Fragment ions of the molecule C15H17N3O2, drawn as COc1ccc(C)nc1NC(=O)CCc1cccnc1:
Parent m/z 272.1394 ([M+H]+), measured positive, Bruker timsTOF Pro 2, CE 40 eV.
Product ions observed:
78.034:5.5, 92.049:20.0, 95.061:3.4, 96.068:3.6, 106.065:35.4, 124.063:100.0, 134.061:73.8, 139.087:84.1
CCS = 157.3
